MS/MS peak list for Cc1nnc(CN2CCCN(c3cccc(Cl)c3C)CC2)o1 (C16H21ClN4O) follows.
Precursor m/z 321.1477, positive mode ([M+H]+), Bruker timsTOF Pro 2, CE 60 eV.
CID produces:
Ion m/z: 82.0660; 116.0509; 117.0576; 125.0158; 130.0655; 131.0732; 144.0812; 152.0266; 154.0421; 157.0887; 158.0959; 164.0266; 178.0426; 180.0575; 192.0585; 194.0734
Abundance: 8; 8; 100; 39; 15; 14; 48; 18; 11; 14; 10; 15; 9; 9; 8; 18
annotation: C5H8N+; C8H6N+; C8H7N+; C7H6Cl+; C9H8N+; C9H9N+; C10H10N+; C8H7ClN+; C8H9ClN+; C11H11N+; C11H12N+; C9H7ClN+; C10H9ClN+; C10H11ClN+; C11H11ClN+; C11H13ClN+
CCS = 172.1
